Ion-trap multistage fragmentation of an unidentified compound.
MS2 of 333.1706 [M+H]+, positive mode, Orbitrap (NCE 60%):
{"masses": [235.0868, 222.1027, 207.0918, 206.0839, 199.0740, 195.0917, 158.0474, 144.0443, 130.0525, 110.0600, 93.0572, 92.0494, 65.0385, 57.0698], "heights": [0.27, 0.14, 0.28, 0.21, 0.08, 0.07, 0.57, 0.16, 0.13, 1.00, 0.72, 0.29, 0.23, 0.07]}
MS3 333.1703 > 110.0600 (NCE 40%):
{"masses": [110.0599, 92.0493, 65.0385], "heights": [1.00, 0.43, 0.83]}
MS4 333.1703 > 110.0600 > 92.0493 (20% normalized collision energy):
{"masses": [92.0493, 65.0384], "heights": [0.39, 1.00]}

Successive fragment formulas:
C20H21N4O+ -(C14H13N3)-> C6H8NO+ -(H2O)-> C6H6N+
Question: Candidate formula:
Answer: C20H20N4O
Question: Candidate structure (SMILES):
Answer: CCCCc1nnc(-c2cc3ccccc3n2Cc2ccccn2)o1
